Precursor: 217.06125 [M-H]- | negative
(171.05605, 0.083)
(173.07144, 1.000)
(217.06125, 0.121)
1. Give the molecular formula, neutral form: C11H10N2O3
2. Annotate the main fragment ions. 173.07144 C10H9N2O-; 171.05605 C10H7N2O-
3. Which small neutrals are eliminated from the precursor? CO2 (carbon dioxide) to 173.07144, CH2O2 (formic acid (or H2O + CO)) to 171.05605
4. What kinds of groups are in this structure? carboxylic acid, benzene ring
5. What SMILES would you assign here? O=C(O)CCc1nc2ccccc2[nH]c1=O
6. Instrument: Orbitrap ID-X
7. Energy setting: 15% (normalized)
